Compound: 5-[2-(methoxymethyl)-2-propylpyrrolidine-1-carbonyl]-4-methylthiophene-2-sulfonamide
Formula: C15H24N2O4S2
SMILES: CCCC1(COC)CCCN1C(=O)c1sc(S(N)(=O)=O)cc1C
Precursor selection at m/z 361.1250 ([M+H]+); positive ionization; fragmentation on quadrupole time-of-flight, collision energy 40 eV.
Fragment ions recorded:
Small peaks (≤ 5 %): 109.1021 [C8H13+]
Mid-size peaks (5–30 %): 122.9905 [C6H3OS+] / 186.9528 [C6H3O3S2+]
Big peaks (> 30 %): 203.9791 [C6H6NO3S2+]
